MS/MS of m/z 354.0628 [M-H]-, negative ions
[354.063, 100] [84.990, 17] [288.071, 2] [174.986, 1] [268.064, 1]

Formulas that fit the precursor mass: C13H16F3NO5S (-0.1 ppm), C10H19FN5O2PS2 (-0.3 ppm), C12H15F2NO9 (-4.0 ppm), C13H15Cl2N7O (-4.0 ppm), C10H18ClN5O5S (-4.6 ppm); 54 CHNOPSFCl formulas within 5 ppm
Candidate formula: C13H16F3NO5S
Which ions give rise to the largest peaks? 84.990 CF3O-
SMILES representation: COCC1CCN(S(=O)(=O)c2c(O)cccc2OC(F)(F)F)C1
Instrument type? Orbitrap ID-X
Collision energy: NCE 20%
